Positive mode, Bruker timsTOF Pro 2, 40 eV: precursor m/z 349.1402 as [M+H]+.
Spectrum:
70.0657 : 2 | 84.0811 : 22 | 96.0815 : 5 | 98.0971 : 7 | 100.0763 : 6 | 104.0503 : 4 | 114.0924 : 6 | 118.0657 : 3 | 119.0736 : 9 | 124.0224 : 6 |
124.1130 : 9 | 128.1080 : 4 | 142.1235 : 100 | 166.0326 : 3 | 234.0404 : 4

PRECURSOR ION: C15H23F2N2O3S+
DIAGNOSTIC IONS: 100.0763 = methylene-morpholinium
FORMULA: C15H22F2N2O3S
RDBE: 5
GROUPS: sulfone, tertiary amine, aniline nitrogen, benzene ring, morpholine
SMILES: CC1CN(CCNc2ccccc2S(=O)(=O)C(F)F)CC(C)O1
NAME: 2-difluoromethanesulfonyl-N-[2-(2,6-dimethylmorpholin-4-yl)ethyl]aniline
